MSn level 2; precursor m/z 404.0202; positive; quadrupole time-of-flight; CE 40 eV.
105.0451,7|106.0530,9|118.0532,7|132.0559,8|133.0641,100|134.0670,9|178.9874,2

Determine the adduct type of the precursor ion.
[M+H]+
exact_mass_neutral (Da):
403.0118
Predicted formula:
C14H9ClF3N5O2S
What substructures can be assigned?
aniline nitrogen, sulfonamide, benzene ring, trifluoromethyl, aryl chloride
2D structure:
O=S(=O)(Nc1ccccc1-n1cnnn1)c1cc(C(F)(F)F)ccc1Cl
What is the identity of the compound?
2-chloro-N-[2-(1H-1,2,3,4-tetrazol-1-yl)phenyl]-5-(trifluoromethyl)benzene-1-sulfonamide
